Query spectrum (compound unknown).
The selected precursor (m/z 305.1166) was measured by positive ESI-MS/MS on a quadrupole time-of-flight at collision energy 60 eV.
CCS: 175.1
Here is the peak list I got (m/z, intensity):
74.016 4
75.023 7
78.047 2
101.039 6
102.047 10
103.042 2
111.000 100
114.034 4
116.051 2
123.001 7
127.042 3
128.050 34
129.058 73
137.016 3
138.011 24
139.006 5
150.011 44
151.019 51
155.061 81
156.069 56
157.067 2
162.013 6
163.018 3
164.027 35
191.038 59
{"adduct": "[M+H]+", "formula": "C15H17ClN4O", "groups": "lactam; tertiary amine; benzene ring; pyrazole; aryl chloride", "smiles": "O=C1CCN(Cc2ccn(-c3ccc(Cl)cc3)n2)CCN1"}
